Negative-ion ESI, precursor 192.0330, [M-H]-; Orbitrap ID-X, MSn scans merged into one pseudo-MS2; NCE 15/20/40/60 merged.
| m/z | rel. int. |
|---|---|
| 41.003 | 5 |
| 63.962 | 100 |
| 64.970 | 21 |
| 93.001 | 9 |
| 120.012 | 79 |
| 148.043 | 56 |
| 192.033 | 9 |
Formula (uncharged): C6H11NO4S. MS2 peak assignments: 148.043 C5H10NO2S-; 120.012 C3H6NO2S-; 63.962 O2S-. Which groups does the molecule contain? carboxylic acid, sulfonamide. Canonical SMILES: CCS(=O)(=O)N1CC(C(=O)O)C1.
